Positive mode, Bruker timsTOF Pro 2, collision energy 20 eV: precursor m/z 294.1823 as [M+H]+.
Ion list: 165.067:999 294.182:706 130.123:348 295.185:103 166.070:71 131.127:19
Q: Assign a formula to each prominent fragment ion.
165.067 C8H9N2O2+, 130.123 C7H16NO+
Formula:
C15H23N3O3
Unsaturation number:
6
Which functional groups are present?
urea; pyridine
Resolved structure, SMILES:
CCN(CC1CCCO1)C(=O)Nc1cn(C)c(=O)cc1C
